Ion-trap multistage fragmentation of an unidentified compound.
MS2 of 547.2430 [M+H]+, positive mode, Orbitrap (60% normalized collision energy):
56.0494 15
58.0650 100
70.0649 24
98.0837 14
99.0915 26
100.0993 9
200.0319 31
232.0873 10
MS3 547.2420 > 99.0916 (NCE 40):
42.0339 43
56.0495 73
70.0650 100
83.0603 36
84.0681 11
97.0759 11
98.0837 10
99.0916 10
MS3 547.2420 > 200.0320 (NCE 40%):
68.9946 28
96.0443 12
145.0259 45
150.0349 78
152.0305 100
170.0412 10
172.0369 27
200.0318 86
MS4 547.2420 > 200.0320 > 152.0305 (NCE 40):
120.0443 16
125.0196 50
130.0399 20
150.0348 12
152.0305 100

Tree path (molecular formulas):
C30H30F3N6O+ -(C25H19F3N4O)-> C5H11N2+
C30H30F3N6O+ -(C21H25N5)-> C9H5F3NO+ -(CHFO)-> C8H4F2N+
formula: C30H29F3N6O
smiles: CCc1ccc(C(=O)Nc2cc(CN3CCN(C)CC3)cc(C(F)(F)F)c2)cc1C#Cc1cnc2ccnn2c1
